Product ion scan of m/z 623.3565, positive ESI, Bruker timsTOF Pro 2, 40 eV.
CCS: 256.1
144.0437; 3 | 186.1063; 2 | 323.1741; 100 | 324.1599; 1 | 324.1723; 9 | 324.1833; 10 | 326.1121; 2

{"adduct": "[2M+Na]+", "neutral_mass": "300.1838", "formula": "C18H24N2O2", "fragments": "323.1741 C18H24N2NaO2+", "rdbe": "8", "smiles": "CC(C)CC1(CO)CCCN1C(=O)c1ccc2cc[nH]c2c1"}
